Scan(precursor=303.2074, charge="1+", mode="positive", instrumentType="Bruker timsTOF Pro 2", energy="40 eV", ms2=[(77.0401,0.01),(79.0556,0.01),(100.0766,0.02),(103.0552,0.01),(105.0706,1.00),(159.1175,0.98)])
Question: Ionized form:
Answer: [M+H]+
Question: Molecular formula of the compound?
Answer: C18H26N2O2
Question: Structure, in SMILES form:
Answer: Cc1cccc(C2(C(=O)NCC(C)(C)C(N)=O)CCCC2)c1
